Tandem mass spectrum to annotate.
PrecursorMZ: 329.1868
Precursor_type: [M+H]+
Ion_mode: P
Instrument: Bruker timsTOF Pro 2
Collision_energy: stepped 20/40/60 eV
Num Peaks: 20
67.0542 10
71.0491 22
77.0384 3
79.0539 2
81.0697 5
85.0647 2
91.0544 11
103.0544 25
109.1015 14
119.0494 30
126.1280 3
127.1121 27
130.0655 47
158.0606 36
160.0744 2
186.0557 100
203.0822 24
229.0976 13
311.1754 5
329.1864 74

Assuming [M+H]+, what neutral mass results? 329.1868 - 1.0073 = 328.1795 Da.
Within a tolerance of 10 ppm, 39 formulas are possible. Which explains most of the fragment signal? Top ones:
C12H24N8OS +0.4 ppm, 89%
C10H26FN6O3P +2.2 ppm, 81%
C19H24N2O3 +2.5 ppm, 99%
C14H25ClN6O +5.1 ppm, 78%
The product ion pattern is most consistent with C19H24N2O3 (mass error +2.5 ppm, RDBE 9).
Fragment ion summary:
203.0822 C11H11N2O2+, loss of C8H14O
186.0557 C11H8NO2+, loss of C8H17NO
158.0606 C10H8NO+, loss of C9H17NO2
130.0655 C9H8N+, loss of C10H17NO3
127.1121 C8H15O+, loss of C11H10N2O2
Rough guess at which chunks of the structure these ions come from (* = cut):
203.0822 *NC(=O)c1ncoc1-c1ccc(C)cc1
186.0557 *C(=O)c1ncoc1-c1ccc(C)cc1
158.0606 *c1ncoc1-c1ccc(C)cc1
127.1121 *C(C)CCC1CCCO1
Correct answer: Cc1ccc(-c2ocnc2C(=O)NC(C)CCC2CCCO2)cc1 with formula C19H24N2O3
Mirror-image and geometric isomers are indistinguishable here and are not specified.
